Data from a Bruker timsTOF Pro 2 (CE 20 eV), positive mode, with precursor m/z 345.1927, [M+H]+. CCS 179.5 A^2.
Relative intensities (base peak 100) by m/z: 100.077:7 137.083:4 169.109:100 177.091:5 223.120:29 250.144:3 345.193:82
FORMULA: C18H24N4O3
SMILES: COC1CC(c2ncn[nH]2)N(C(=O)CCOc2ccc(C)cc2C)C1
